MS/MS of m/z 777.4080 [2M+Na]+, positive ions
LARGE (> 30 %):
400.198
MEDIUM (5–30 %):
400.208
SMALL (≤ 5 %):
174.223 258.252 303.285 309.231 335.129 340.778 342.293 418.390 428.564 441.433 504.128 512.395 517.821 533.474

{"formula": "C23H27N3O2", "instrument": "Bruker timsTOF Pro 2", "collision_energy": "60 eV", "ccs": "275.8"}
